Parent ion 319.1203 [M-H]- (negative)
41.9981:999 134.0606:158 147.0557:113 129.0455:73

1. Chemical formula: C18H16N4O2
2. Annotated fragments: 134.0606 C8H8NO-; 129.0455 C8H5N2-; 41.9981 CNO-
3. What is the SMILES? NC(=O)c1cccc(CCNC(=O)c2ccc3nccnc3c2)c1
4. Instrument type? Orbitrap ID-X
5. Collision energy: NCE 60
